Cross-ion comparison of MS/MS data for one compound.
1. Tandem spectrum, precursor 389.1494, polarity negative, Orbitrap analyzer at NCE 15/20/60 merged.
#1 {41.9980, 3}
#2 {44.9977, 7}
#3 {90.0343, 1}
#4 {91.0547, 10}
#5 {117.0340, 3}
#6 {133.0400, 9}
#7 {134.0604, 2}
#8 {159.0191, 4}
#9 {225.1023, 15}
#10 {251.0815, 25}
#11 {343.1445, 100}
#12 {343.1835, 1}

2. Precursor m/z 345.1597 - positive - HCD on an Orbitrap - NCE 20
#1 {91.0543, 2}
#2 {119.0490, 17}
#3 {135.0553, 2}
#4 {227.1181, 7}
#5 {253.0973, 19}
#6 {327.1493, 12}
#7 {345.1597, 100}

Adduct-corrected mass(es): 344.1512 from 389.1494 as [M+HCOO]-; 344.1524 from 345.1597 as [M+H]+.
Which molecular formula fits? C22H20N2O2. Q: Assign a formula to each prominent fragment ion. from the [M+HCOO]- precursor, 343.1445 C22H19N2O2-; 251.0815 C15H11N2O2-; 225.1023 C14H13N2O-; 133.0400 C7H5N2O-; 91.0547 C7H7-. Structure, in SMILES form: Cc1ccccc1C(=O)Nc1cccc(NC(=O)Cc2ccccc2)c1. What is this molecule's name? 2-methyl-N-{3-[(phenylacetyl)amino]phenyl}benzamide.
